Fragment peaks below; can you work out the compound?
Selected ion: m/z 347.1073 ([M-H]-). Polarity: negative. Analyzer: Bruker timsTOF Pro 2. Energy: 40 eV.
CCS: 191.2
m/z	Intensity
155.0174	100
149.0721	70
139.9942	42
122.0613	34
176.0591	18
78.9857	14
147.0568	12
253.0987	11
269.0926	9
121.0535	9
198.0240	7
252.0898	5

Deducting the [M-H]- adduct from the precursor gives 347.1073 + 1.0073 = 348.1146 Da.
90 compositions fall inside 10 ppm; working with C17H20N2O4S (+0.6 ppm; RDBE 9).
Can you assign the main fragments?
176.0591 C9H8N2O2-, loss of C8H11O2S
155.0174 C7H7O2S-, loss of C10H12N2O2
149.0721 C8H9N2O-, loss of C9H10O3S
147.0568 C8H7N2O-, loss of C9H12O3S
139.9942 C6H4O2S-, loss of C11H15N2O2
122.0613 C7H8NO-, loss of C10H11NO3S
78.9857 CH3O2S-, loss of C16H16N2O2
Conclusion: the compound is COc1c(C)cnc(CNC(=O)c2ccc(S(C)(=O)=O)cc2)c1C, formula C17H20N2O4S.
